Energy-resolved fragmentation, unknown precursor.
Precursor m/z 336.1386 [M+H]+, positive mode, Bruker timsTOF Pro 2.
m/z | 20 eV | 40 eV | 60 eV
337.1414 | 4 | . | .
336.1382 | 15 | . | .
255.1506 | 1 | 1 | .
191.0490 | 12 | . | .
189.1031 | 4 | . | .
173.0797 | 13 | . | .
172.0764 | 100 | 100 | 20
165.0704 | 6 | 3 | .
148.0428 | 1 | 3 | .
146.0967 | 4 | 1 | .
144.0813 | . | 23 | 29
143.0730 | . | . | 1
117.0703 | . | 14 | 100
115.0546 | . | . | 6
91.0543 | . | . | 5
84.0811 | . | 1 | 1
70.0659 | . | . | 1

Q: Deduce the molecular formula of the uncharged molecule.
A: C16H21N3O3S
Q: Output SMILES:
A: Cc1ccc2[nH]c(C(=O)N3CCCC3CS(N)(=O)=O)cc2c1C
